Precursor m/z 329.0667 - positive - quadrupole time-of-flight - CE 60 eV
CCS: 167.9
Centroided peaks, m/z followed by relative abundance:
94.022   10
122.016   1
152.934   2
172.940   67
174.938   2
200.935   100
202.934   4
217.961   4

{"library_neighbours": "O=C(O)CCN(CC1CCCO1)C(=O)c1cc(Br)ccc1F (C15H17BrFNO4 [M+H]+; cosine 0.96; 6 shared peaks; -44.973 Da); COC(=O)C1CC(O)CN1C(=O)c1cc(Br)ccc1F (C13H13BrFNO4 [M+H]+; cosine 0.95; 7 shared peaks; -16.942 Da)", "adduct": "[M+H]+", "formula": "C14H18BrFN2O", "smiles": "CN(C)C1CCCC1NC(=O)c1cc(Br)ccc1F"}
